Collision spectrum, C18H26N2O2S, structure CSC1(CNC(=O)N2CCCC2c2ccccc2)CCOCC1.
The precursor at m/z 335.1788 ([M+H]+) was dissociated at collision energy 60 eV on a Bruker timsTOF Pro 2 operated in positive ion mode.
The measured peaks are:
77.0396 5
91.0550 100
97.0657 4
103.0550 4
105.0344 7
106.0664 3
115.0554 9
116.0627 21
128.0629 5
129.0705 17
131.0861 63
146.0970 8
CCS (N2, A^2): 177.5
